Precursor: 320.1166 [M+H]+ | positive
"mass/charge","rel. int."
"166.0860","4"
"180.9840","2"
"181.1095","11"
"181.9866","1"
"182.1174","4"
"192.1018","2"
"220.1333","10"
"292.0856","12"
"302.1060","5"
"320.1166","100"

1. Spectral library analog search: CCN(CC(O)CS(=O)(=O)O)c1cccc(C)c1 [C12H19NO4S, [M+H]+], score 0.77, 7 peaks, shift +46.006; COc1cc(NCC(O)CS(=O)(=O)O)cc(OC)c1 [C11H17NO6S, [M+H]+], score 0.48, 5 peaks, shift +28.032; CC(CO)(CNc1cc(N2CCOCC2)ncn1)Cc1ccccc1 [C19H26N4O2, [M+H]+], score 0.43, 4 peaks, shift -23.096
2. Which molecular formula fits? C13H21NO6S
3. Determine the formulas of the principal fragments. 302.1060 C13H20NO5S+, 292.0856 C11H18NO6S+, 220.1333 C13H18NO2+, 182.1174 C10H16NO2+, 181.1095 C10H15NO2+, 166.0860 C9H12NO2+
4. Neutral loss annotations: H2O (water) to 302.1060, C2H4 (ethylene) to 292.0856
5. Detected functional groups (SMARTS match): alcohol; methoxy; aniline nitrogen; sulfonic acid; benzene ring
6. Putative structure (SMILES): CCN(CC(O)CS(=O)(=O)O)c1cc(OC)cc(OC)c1
7. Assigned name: DAOS
8. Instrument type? Orbitrap ID-X
9. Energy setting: NCE 20%
